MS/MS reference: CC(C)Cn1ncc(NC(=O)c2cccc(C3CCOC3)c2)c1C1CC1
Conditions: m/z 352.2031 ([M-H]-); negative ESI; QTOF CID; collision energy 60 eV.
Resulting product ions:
strong (>30%): 148.0514 [C7H6N3O-]
medium (5-30%): 294.1259 [C17H16N3O2-] 147.0445 [C9H7O2-] 295.1233 92.0505 [C6H6N-] 118.0403 [C6H4N3-]
weak (<5%): 219.0901 169.0670
CCS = 199.1
